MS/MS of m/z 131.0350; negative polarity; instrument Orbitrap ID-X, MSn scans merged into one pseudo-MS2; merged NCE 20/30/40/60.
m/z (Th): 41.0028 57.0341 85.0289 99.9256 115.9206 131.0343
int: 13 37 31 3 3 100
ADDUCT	[M-H]-
FORMULA	C5H8O4
GROUPS	carboxylic acid; alcohol
SMILES	O=C(O)C1(O)CCOC1
